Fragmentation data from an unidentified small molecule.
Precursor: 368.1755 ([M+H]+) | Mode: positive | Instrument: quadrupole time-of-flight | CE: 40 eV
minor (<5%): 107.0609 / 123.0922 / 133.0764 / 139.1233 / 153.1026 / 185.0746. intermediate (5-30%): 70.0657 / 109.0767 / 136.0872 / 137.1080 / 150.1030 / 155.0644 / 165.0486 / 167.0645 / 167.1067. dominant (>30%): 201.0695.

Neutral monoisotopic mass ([M+H]+): 368.1755 - 1.0073 = 367.1682 Da
The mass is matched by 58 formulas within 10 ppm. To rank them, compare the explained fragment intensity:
C16H25N5O3S +1.1 ppm, 100%
C10H26N9O2PS +3.9 ppm, 100%
C14H27FN3O5P +2.7 ppm, 98%
C12H24F2N7O2P -4.1 ppm, 98%
C13H26FN5O4S -2.0 ppm, 96%
Equal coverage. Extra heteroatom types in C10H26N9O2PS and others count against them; C16H25N5O3S stands (+1.1 ppm, RDBE 7).
With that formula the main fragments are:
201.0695 C8H13N2O2S+, loss of C8H13N3O
155.0644 C7H11N2S+, loss of C9H15N3O3
137.1080 C8H13N2+, loss of C8H13N3O3S
136.0872 C7H10N3+, loss of C9H16N2O3S
109.0767 C6H9N2+, loss of C10H17N3O3S
Proposed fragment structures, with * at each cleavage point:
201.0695 *S(=O)(=O)c1c(CC)nn(C)c1CC
137.1080 *c1c(CC)nn(C)c1CC
Annotation: CCc1nn(C)c(CC)c1S(=O)(=O)NC1CCOC1c1cnn(C)c1, C16H25N5O3S
